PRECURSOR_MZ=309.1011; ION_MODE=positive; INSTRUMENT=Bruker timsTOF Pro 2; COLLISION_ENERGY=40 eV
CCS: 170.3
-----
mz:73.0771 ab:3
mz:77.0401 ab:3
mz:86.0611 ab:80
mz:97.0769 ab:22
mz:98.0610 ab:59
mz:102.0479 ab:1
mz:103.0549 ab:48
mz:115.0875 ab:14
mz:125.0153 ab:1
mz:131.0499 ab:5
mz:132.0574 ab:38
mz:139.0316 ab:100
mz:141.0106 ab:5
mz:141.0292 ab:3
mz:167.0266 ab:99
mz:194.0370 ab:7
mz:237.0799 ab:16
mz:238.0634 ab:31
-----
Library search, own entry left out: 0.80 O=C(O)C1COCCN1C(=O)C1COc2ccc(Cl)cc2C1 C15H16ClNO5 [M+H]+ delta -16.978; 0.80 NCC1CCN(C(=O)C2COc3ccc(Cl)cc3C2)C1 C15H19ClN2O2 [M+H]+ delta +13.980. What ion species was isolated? [M+H]+. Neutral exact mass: 308.0928. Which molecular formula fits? C15H17ClN2O3. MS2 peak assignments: 167.0266 C9H8ClO+, 139.0316 C8H8Cl+, 86.0611 C4H8NO+. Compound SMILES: O=C1CCN(C(=O)C2COc3ccc(Cl)cc3C2)CCN1.
